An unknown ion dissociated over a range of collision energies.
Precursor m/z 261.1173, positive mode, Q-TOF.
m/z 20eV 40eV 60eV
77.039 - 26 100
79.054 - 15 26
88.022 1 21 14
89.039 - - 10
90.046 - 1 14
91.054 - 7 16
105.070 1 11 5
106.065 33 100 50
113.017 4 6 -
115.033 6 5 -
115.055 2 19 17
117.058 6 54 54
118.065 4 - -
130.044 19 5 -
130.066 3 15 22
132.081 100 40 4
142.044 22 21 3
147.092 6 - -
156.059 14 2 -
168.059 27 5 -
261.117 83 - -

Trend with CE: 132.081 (C9H10N+) dominant early, 77.039 (C6H5+) dominant late.
Question: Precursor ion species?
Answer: [M+H]+
Question: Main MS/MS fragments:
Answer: 168.059 C7H10N3S+; 156.059 C6H10N3S+; 142.044 C5H8N3S+; 132.081 C9H10N+; 130.066 C9H8N+; 130.044 C4H8N3S+; 117.058 C8H7N+; 115.055 C9H7+
Question: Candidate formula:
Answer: C13H16N4S
Question: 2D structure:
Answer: CCc1nsc(N2CC(Nc3ccccc3)C2)n1
